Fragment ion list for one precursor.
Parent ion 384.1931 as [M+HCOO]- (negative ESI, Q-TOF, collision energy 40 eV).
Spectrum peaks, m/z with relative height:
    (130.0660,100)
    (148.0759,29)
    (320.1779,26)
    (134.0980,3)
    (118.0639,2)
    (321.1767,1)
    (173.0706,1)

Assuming [M+HCOO]-, what neutral mass results? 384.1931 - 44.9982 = 339.1949 Da.
Tolerance 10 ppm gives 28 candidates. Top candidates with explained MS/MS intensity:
C20H25N3O2 +0.6 ppm, 100%
C13H25N9S -1.4 ppm, 100%
C17H26FN3O3 -2.7 ppm, 100%
C18H24F3N3 +7.9 ppm, 100%
Fragment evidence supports C20H25N3O2 and C13H25N9S equally; accepted formula C20H25N3O2 at +0.6 ppm with RDBE 10.
Fragment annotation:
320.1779 C20H22N3O-, loss of CH4O3
148.0759 C9H10NO-, loss of C12H16N2O3
130.0660 C9H8N-, loss of C12H18N2O4
Here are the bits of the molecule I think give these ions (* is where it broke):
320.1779 *C1Cc2ccccc2C1NC(=O)NCC(c1cccnc1)C(C)C
148.0759 *NC1c2ccccc2CC1O
130.0660 *NC1c2ccccc2CC1*
So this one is 3-[(1R,2S)-2-hydroxy-2,3-dihydro-1H-inden-1-yl]-1-[3-methyl-2-(pyridin-3-yl)butyl]urea, C20H25N3O2, with SMILES OC1Cc2ccccc2C1NC(=O)NCC(c1cccnc1)C(C)C.
